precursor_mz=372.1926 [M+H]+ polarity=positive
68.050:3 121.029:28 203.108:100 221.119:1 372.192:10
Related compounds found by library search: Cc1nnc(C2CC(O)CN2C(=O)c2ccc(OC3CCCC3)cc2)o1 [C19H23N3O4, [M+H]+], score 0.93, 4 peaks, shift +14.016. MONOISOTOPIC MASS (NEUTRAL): 371.1845. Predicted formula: C20H25N3O4. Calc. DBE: 10. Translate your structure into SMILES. Cc1nnc(C2CC(O)CN2C(=O)c2ccc(OC3CCCCC3)cc2)o1. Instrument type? Bruker timsTOF Pro 2. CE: 20 eV. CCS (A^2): 197.2.
